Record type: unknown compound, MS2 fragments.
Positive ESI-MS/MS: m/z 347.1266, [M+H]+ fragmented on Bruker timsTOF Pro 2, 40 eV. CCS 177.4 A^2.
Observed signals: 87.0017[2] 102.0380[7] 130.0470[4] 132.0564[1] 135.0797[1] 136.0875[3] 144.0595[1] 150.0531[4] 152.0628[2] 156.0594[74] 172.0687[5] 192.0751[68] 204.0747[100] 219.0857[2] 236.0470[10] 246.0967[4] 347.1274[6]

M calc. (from [M+H]+): 347.1266 - 1.0073 = 346.1193 Da
The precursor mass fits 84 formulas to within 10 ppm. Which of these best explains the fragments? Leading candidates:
C14H22N2O6S -1.5 ppm, 98%
C10H18F4N6OS -1.6 ppm, 98%
C13H17F3N6S +1.7 ppm, 100%
C15H23FN2O2S2 +2.4 ppm, 98%
Scoring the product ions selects C13H17F3N6S (mass error +1.7 ppm, RDBE 7).
How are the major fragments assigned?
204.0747 C8H9F3N3+, loss of C5H9N3S
192.0751 C7H9F3N3+, loss of C6H9N3S
172.0687 C7H8F2N3+, loss of C6H10FN3S
156.0594 C6H10N3S+, loss of C7H8F3N3
Record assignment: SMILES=CC(C)c1nsc(NCc2nnc3n2CCC(C(F)(F)F)C3)n1; formula=C13H17F3N6S
